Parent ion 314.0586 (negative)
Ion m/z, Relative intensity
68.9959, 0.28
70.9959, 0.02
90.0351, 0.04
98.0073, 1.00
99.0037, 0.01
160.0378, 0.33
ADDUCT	[M-H]-
CANDIDATE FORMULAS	C17H14ClNO3 (-1.1 ppm), C13H12F3N3OS (+1.8 ppm), C14H13F3NO2P (+7.2 ppm); 64 CHNOPSFCl formulas within 10 ppm
FORMULA	C13H12F3N3OS
SMILES	Cc1csc(CNC(=O)c2ccc(C(F)(F)F)nc2C)n1
INSTRUMENT	Bruker timsTOF Pro 2
COLLISION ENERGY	60 eV
CCS	170.1
